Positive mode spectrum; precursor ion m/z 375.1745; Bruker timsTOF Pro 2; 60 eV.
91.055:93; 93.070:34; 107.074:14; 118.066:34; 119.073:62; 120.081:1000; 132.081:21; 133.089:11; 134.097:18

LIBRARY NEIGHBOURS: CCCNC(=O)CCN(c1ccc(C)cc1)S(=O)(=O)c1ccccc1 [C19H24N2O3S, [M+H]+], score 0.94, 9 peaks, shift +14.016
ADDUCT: [M+H]+
NEUTRAL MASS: 374.1664
FORMULA: C20H26N2O3S
PRECURSOR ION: C20H27N2O3S+
GROUPS: amide, aniline nitrogen, sulfonamide, benzene ring
NAME: 3-[N-(4-methylphenyl)-4-methylbenzenesulfonamido]-N-propylpropanamide
SMILES: CCCNC(=O)CCN(c1ccc(C)cc1)S(=O)(=O)c1ccc(C)cc1
